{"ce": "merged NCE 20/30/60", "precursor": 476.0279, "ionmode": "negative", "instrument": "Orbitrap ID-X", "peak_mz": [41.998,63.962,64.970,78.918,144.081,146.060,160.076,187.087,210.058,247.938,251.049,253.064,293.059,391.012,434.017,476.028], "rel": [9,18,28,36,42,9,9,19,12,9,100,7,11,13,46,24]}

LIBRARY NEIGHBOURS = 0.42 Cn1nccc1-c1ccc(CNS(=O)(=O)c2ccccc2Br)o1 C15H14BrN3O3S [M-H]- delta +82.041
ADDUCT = [M-H]-
FORMULA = C20H20BrN3O4S
NAME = N-[4-(3-{[(4-BROMOPHENYL)METHYL]SULFAMOYL}-4-METHYLPHENYL)-3-METHYL-1,2-OXAZOL-5-YL]ACETAMIDE
SMILES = CC(=O)Nc1onc(C)c1-c1ccc(C)c(S(=O)(=O)NCc2ccc(Br)cc2)c1
